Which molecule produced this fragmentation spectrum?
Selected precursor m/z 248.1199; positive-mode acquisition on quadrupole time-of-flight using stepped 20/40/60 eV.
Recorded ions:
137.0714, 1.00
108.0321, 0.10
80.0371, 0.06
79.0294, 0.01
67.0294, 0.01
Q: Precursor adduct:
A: [M+H]+
Q: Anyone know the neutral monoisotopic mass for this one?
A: 247.1121
Q: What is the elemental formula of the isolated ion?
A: C13H15FN3O+
Q: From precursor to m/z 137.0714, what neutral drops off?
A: C6H6FN
Q: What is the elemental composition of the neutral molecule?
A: C13H14FN3O
Q: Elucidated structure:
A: CCCc1cc(C(=O)Nc2ccc(F)cc2)[nH]n1
